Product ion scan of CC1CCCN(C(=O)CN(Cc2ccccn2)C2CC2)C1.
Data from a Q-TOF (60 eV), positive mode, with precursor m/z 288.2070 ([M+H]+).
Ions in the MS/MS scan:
    (80.050,26)
    (92.050,1000)
    (94.065,31)
    (106.065,41)
    (117.058,172)
    (119.061,39)
    (120.081,67)
    (130.066,40)
    (131.060,37)
    (132.081,66)
    (133.076,20)
    (134.097,31)
    (161.108,44)
Ion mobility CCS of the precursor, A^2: 170.3
